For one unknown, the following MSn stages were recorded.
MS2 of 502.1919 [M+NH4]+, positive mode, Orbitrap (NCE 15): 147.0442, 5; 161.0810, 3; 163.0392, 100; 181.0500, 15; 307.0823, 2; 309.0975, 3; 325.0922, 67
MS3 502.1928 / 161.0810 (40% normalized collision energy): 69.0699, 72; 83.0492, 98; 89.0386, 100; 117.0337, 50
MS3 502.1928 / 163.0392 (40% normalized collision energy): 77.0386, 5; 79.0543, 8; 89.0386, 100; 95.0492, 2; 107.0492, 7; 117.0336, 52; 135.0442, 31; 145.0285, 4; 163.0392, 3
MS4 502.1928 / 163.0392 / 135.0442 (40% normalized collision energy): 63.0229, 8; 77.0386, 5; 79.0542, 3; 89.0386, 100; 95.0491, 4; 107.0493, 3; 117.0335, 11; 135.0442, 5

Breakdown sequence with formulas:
C22H32NO12+, minus C15H19NO8 gives C7H13O4+
C22H32NO12+, minus C13H25NO9 gives C9H7O3+, minus CO gives C8H7O2+
Question: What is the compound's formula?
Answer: C22H28O12
Question: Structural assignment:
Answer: CC(COC1OC(COC(=O)C=Cc2ccc(O)c(O)c2)C(O)C(O)C1O)C1(O)COC(=O)C1
